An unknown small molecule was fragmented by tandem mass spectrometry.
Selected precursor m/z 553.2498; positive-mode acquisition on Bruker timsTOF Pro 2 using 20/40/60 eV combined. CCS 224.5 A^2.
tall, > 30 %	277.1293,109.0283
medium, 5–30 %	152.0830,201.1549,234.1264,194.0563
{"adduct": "[2M+H]+", "formula": "C13H16N4O3", "smiles": "Cc1cocc1C(=O)N1CCCC(c2nnc(N)o2)C1", "name": "5-[1-(4-methylfuran-3-carbonyl)piperidin-3-yl]-1,3,4-oxadiazol-2-amine"}
